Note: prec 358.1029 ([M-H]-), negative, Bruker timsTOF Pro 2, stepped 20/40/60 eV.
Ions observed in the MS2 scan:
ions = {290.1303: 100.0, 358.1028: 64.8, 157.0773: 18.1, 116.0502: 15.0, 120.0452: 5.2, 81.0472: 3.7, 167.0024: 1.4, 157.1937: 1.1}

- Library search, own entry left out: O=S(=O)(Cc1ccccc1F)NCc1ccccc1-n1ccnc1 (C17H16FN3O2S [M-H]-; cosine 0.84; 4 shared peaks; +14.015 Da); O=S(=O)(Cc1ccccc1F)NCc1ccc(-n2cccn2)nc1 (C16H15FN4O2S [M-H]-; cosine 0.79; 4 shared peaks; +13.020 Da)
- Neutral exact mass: 359.1104
- Formulas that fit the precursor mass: C18H18FN3O2S (-0.6 ppm), C12H17F4N3O5 (-0.7 ppm), C10H23ClFN7S2 (-7.6 ppm); 92 CHNOPSFCl formulas within 10 ppm
- Deduce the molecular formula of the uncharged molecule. C18H18FN3O2S
- Molecular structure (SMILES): Cc1nccn1-c1ccccc1CNS(=O)(=O)Cc1ccccc1F
